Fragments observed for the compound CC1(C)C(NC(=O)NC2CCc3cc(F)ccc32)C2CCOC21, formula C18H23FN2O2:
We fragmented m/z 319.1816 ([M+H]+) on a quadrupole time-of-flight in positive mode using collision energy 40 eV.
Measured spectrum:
m/z = 135.0610, y = 1.00, assignment = C9H8F+
m/z = 125.0967, y = 0.19, assignment = C8H13O+
m/z = 115.0548, y = 0.07, assignment = C9H7+
m/z = 133.0450, y = 0.05, assignment = C9H6F+
m/z = 107.0856, y = 0.04, assignment = C8H11+
m/z = 97.0650, y = 0.04, assignment = C6H9O+
m/z = 95.0854, y = 0.03, assignment = C7H11+
m/z = 109.0448, y = 0.03, assignment = C7H6F+
m/z = 142.1233, y = 0.03, assignment = C8H16NO+
Ion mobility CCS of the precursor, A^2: 172.8
